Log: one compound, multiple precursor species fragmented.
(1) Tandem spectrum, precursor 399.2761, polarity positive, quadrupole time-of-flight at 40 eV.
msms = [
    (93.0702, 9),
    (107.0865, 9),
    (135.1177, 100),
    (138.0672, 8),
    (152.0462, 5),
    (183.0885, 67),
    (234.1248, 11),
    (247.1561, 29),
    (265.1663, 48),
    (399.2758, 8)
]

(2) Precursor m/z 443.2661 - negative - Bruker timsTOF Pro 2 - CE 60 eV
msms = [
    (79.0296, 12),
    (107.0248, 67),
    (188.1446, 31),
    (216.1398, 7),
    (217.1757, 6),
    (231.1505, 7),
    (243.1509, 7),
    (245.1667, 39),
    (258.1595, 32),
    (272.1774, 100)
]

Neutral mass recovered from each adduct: 398.2688 from 399.2761 as [M+H]+; 398.2679 from 443.2661 as [M+HCOO]-.
{"formula": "C23H34N4O2", "fragments": "from the [M+HCOO]- precursor, 272.1774 C16H22N3O-, 258.1595 C15H20N3O-, 243.1509 C15H19N2O-, 107.0248 C5H3N2O-, 79.0296 C4H3N2-", "name": "N-(adamantan-2-yl)-1-[(cyclohexylcarbamoyl)methyl]-N-methyl-1H-pyrazole-4-carboxamide", "smiles": "CN(C(=O)c1cnn(CC(=O)NC2CCCCC2)c1)C1C2CC3CC(C2)CC1C3"}
